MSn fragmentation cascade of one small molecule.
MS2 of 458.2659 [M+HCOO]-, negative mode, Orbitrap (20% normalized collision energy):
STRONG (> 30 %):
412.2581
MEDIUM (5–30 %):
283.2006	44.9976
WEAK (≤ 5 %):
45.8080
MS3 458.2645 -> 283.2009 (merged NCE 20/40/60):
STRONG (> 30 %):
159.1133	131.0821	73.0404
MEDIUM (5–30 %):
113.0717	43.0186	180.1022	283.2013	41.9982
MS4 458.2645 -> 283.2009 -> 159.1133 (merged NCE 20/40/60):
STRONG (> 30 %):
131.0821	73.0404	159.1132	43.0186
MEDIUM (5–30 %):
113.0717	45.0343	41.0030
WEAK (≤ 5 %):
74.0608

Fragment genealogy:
C25H36N3O5- -(C10H9NO2)-> C15H27N2O3- -(C8H12O)-> C7H15N2O2-
formula	C24H35N3O3
smiles	CCOCCCNC(=O)C(Cc1c[nH]c2ccccc12)NC(=O)C1CCC(C)CC1
name	N-(3-ETHOXYPROPYL)-3-(1H-INDOL-3-YL)-2-[(4-METHYLCYCLOHEXYL)FORMAMIDO]PROPANAMIDE
